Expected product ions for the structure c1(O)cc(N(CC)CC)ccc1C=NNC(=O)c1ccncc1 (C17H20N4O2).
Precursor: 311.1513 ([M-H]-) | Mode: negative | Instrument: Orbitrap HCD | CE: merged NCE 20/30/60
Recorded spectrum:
```text
* 41.9981=41
* 121.0401=66
* 145.0402=14
* 189.1024=18
* 311.1497=100
```
